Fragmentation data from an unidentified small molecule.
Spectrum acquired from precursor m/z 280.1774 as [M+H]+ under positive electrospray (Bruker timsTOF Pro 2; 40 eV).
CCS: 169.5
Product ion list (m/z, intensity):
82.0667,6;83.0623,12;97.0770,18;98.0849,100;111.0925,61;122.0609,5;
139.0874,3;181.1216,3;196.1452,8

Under [M+H]+, neutral M equals 280.1774 - 1.0073 = 279.1701 Da.
8 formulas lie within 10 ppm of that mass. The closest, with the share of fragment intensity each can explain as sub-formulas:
C10H22FN5O3 -1.9 ppm, 100%
C13H21N5O2 +2.1 ppm, 100%
C8H22ClN9 +5.2 ppm, 95%
Result: C13H21N5O2 (+2.1 ppm, RDBE 6). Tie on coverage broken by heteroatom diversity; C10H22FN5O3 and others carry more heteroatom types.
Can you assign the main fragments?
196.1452 C10H18N3O+, loss of C3H4N2O
139.0874 C7H11N2O+, loss of C6H11N3O
122.0609 C7H8NO+, loss of C6H14N4O
111.0925 C6H11N2+, loss of C7H11N3O2
98.0849 C5H10N2+, loss of C8H12N3O2
97.0770 C5H9N2+, loss of C8H13N3O2
83.0623 C4H7N2+, loss of C9H15N3O2
82.0667 C5H8N+, loss of C8H14N4O2
Which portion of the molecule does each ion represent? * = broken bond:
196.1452 *CN1CCN(CC(=O)NCC=C)CC1
111.0925 *CN1CCN(C*)CC1
83.0623 *N1CCN(*)CC1
Hit: 2-{4-[(5-methyl-1,3,4-oxadiazol-2-yl)methyl]piperazin-1-yl}-N-(prop-2-en-1-yl)acetamide, C13H21N5O2, C=CCNC(=O)CN1CCN(Cc2nnc(C)o2)CC1
